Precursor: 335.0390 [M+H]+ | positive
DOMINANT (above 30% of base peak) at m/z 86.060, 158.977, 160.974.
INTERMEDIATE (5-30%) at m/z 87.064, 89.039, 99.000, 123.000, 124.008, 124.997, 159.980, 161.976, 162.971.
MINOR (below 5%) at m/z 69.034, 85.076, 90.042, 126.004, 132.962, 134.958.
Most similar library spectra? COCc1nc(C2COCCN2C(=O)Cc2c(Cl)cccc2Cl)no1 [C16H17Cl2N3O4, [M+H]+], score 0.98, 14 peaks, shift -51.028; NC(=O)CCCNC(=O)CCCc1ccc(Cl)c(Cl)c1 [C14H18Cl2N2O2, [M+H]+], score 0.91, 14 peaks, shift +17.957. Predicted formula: C13H16Cl2N2O2S. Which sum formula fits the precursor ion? C13H17Cl2N2O2S+. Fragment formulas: 158.977 C7H5Cl2+, 123.000 C7H4Cl+, 86.060 C4H8NO+. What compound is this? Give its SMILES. NC(=O)CCCNC(=O)CSCc1ccc(Cl)cc1Cl. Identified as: 4-(2-{[(2,4-dichlorophenyl)methyl]sulfanyl}acetamido)butanamide. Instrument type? Bruker timsTOF Pro 2. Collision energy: 60 eV. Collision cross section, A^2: 167.4.
